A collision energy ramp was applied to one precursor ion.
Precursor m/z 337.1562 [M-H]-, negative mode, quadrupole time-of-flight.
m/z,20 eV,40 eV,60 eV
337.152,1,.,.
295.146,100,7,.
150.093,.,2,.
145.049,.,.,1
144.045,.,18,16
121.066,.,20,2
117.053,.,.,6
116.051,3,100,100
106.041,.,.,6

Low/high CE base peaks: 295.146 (C18H19N2O2-) / 116.051 (C8H6N-).
Which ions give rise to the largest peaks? 295.146 C18H19N2O2-; 144.045 C9H6NO-; 121.066 C8H9O-; 116.051 C8H6N-. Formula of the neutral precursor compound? C20H22N2O3. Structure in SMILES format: COc1cc(C)cc(CNC(=O)C2Cc3ccccc3N2C(C)=O)c1.
